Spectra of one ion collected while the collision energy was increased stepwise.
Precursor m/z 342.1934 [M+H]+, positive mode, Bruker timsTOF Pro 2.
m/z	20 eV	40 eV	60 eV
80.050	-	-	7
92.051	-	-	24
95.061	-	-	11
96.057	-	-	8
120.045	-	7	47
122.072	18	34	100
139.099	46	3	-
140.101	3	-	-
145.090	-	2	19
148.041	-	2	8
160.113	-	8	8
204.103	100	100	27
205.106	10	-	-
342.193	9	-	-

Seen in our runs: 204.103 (C12H14NO2+) tops the low-energy scan, 122.072 (C6H8N3+) tops the high-energy scan.
- Product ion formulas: 204.103 C12H14NO2+; 145.090 C10H11N+; 139.099 C6H11N4+; 122.072 C6H8N3+; 120.045 C7H6NO+; 92.051 C6H6N+
- Predicted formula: C18H23N5O2
- Enter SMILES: CC(C)(C)C(=O)Nc1ccccc1C(=O)NCCNc1ncccn1
